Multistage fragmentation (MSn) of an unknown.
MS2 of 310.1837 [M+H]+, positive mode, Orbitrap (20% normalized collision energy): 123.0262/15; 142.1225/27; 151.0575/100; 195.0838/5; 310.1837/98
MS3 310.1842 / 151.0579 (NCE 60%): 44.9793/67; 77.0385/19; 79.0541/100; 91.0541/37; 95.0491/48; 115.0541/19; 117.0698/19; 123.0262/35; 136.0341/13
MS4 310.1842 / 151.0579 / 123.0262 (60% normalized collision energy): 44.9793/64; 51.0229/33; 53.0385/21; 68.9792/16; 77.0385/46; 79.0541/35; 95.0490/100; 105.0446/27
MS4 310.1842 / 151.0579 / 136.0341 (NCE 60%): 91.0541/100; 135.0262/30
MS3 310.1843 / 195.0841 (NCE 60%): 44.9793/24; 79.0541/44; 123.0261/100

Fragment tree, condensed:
C17H28NO2S+, minus C8H17NO2 gives C9H11S+, minus C2H4 gives C7H7S+
C17H28NO2S+, minus C8H17NO2 gives C9H11S+, minus CH3 gives C8H8S+
C17H28NO2S+, minus C6H13NO gives C11H15OS+
Molecular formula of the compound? C17H27NO2S
Give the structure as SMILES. Cc1ccc(SCCOCCN2CC(C)OC(C)C2)cc1
